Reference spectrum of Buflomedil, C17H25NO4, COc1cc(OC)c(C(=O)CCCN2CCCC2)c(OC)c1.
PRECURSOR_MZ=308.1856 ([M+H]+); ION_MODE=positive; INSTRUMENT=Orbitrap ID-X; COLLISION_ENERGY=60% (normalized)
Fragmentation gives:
<mz>69.0333 70.0649 71.0489 98.0598 121.0646 136.0518 139.0753 140.1069 152.0466 178.0628 180.0419 181.0860 191.0703 195.0654 195.1015 237.1125</mz>
<height>0.13 0.15 0.07 0.12 0.08 0.05 0.08 0.10 0.05 0.05 0.13 0.22 0.11 1.00 0.09 0.10</height>
<assignment>"C4H5O+" "C4H8N+" "C4H7O+" "C5H8NO+" "C8H9O+" "C8H8O2+" "C8H11O2+" "C8H14NO+" "C8H8O3+" "C10H10O3+" "C9H8O4+" "C10H13O3+" "C11H11O3+" "C10H11O4+" "C11H15O3+" "C13H17O4+"</assignment>
